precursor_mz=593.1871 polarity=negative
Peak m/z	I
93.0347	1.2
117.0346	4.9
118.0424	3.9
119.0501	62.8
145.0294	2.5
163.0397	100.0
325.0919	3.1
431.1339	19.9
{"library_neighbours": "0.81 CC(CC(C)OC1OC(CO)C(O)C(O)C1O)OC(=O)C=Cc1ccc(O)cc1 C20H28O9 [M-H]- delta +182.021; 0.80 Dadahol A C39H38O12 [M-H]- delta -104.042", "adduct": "[M-H]-", "candidate_formulas": "C26H36F2O11S (-0.4 ppm), C28H34O14 (-0.8 ppm), C28H25F3N8O4 (-1.2 ppm), C20H40FN4O9PS2 (-2.5 ppm), C30H34N4O5S2 (-4.5 ppm); 388 CHNOPSFCl formulas within 5 ppm", "formula": "C28H34O14", "fragments": "431.1339 C22H23O9-, 163.0397 C9H7O3-, 119.0501 C8H7O-, 118.0424 C8H6O-, 117.0346 C8H5O-", "diagnostic_ions": "163.0397 = coumarate", "smiles": "O=C(C=Cc1ccc(OC2OC(CO)C(O)C(O)C2O)cc1)OCc1ccc(OC2OC(CO)C(O)C(O)C2O)cc1", "name": "Shancigusin I", "instrument": "Orbitrap ID-X, MSn scans merged into one pseudo-MS2", "collision_energy": "NCE 15/20/40/60 merged"}
